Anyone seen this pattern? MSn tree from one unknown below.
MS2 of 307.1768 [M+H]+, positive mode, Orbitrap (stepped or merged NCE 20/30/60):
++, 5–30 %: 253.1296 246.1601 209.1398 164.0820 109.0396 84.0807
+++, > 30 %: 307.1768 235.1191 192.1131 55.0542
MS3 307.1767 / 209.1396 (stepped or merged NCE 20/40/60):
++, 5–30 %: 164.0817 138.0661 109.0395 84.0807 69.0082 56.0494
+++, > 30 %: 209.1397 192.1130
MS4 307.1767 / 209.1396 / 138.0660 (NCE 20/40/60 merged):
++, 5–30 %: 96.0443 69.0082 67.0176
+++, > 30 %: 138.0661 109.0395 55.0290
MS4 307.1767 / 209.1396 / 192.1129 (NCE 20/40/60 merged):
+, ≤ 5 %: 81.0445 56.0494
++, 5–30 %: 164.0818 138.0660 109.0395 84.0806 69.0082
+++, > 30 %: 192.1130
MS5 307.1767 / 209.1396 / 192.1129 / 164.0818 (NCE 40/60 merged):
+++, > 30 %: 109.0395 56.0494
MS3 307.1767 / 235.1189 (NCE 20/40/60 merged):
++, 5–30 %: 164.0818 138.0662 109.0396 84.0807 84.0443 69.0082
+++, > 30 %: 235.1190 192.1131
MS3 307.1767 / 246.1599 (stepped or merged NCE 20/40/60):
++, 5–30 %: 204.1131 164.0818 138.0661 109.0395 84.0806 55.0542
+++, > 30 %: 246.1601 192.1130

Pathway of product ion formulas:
C15H23N4O3+, minus C5H6O2 gives C10H17N4O+, minus C4H9N gives C6H8N3O+
C15H23N4O3+, minus C5H6O2 gives C10H17N4O+, minus H3N gives C10H14N3O+, minus C2H4 gives C8H10N3O+
C15H23N4O3+, minus C4H8O gives C11H15N4O2+
C15H23N4O3+, minus CH3NO2 gives C14H20N3O+
1. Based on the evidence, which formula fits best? C15H22N4O3
2. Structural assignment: C(=O)(NC1CCCN(c2nc(C)cc(=O)[nH]2)C1)OCC1CC1
